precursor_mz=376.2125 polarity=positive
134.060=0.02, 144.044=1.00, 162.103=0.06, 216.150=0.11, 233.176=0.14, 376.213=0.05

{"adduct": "[M+H]+", "formula": "C22H25N5O", "fragments": "233.176 C13H21N4+; 216.150 C13H18N3+; 144.044 C9H6NO+", "rdbe": "13", "smiles": "O=C(NC1CCN(c2cc3c(nn2)CCCC3)CC1)c1cccc2[nH]ccc12", "instrument": "Orbitrap ID-X", "collision_energy": "NCE 45"}
